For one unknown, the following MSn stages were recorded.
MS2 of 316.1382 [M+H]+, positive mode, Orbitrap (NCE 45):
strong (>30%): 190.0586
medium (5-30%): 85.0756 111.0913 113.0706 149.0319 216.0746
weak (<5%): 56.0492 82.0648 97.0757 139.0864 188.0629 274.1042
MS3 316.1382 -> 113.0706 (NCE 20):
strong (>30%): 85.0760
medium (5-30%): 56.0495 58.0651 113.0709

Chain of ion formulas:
C13H17F3N5O+ -(C8H8F3N3)-> C5H9N2O+
- what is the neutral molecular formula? C13H16F3N5O
- Give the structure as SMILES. Cc1nc(N2CC(N3CCNC(=O)C3)C2)cc(C(F)(F)F)n1
